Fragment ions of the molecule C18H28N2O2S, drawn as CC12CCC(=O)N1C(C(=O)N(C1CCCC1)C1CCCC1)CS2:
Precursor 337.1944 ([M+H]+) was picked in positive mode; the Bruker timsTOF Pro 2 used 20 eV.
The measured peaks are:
98.061 7 C5H8NO+
154.160 9 C10H20N+
156.049 62 C7H10NOS+
158.045 3
172.080 5 C8H14NOS+
183.059 2 C8H11N2OS+
184.043 54 C8H10NO2S+
186.041 4
251.122 3 C13H19N2OS+
269.132 100 C13H21N2O2S+
271.130 7
337.195 30 C18H29N2O2S+
Collision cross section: 179.9
